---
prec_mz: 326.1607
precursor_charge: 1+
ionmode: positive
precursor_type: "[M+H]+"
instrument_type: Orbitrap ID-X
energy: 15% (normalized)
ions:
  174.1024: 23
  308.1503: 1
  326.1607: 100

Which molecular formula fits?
C17H19N5O2
Substructure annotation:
amide, methoxy, pyridine, imidazole
Report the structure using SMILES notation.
CCn1c(CCNC(=O)c2ccc(OC)nc2)nc2cccnc21
